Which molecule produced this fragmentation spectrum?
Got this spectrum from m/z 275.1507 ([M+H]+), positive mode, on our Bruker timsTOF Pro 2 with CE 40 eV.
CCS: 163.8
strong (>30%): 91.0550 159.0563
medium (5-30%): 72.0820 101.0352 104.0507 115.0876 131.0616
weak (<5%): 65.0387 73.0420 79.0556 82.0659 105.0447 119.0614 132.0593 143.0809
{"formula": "C14H18N4O2", "name": "2-{[3-(4-methylphenyl)-1,2,4-oxadiazol-5-yl](propyl)amino}acetamide", "smiles": "CCCN(CC(N)=O)c1nc(-c2ccc(C)cc2)no1"}
